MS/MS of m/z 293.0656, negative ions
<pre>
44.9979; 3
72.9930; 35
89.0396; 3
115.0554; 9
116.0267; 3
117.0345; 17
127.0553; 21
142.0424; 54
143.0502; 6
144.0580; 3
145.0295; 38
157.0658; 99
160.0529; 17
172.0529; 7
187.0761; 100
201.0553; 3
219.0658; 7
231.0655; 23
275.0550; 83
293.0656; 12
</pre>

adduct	[M-H]-
neutral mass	294.0740
candidate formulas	C9H14F4O6 (+0.8 ppm), C11H14N6S2 (+2.5 ppm), C14H14O7 (-3.7 ppm), C10H19ClN4S2 (-3.7 ppm); 24 CHNOPSFCl formulas within 5 ppm
formula	C14H14O7
fragments	275.0550 C14H11O6-, 187.0761 C12H11O2-, 145.0295 C9H5O2-, 142.0424 C10H6O-, 72.9930 C2HO3-
rdbe	8
class	Isocoumarins and derivatives
smiles	COc1cc(OC)c2c(=O)oc(CC(O)C(=O)O)cc2c1
instrument	Orbitrap ID-X, MSn scans merged into one pseudo-MS2
collision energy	stepped or merged NCE 15/20/40/60
